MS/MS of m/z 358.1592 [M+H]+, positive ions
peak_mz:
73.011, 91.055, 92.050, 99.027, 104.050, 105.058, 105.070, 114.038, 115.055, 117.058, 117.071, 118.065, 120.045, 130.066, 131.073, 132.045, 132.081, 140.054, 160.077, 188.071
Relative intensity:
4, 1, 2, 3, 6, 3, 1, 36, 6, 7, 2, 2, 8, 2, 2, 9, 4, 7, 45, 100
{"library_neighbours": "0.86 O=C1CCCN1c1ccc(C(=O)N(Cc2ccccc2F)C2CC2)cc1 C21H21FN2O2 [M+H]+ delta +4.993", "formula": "C19H23N3O2S", "smiles": "Cc1nc(C)c(C(C)N(C)C(=O)c2ccc(N3CCCC3=O)cc2)s1", "instrument": "Bruker timsTOF Pro 2", "collision_energy": "60 eV", "ccs": "177.9"}
